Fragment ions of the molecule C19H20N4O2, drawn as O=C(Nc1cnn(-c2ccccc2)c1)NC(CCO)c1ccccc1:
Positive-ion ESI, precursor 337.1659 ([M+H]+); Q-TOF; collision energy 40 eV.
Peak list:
(91.0542, 20) "C7H7+" / (103.0544, 2) "C8H7+" / (104.0495, 3) "C7H6N+" / (105.0700, 20) "C8H9+" / (106.0652, 9) "C7H8N+" / (116.0497, 8) "C8H6N+" / (117.0708, 4) "C9H9+" / (131.0609, 13) "C8H7N2+" / (132.0446, 2) "C8H6NO+" / (133.0767, 7) "C8H9N2+" / (143.0606, 32) "C9H7N2+" / (158.0687, 12) / (159.0569, 7) "C9H7N2O+" / (160.0871, 10) "C9H10N3+" / (168.0558, 14) "C10H6N3+" / (186.0669, 100) "C10H8N3O+"
Collision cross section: 189.2
